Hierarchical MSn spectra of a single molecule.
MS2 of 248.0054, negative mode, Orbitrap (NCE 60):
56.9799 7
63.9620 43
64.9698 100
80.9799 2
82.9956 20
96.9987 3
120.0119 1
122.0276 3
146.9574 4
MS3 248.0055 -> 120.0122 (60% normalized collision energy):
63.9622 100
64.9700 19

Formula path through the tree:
C8H10NO4S2- -(C5H4O2S)-> C3H6NO2S-
ADDUCT	[M-H]-
FORMULA	C8H11NO4S2
SMILES	O=S(=O)(NCCC)c1csc(C(=O)O)c1
NAME	4-(propylsulfamoyl)thiophene-2-carboxylic acid
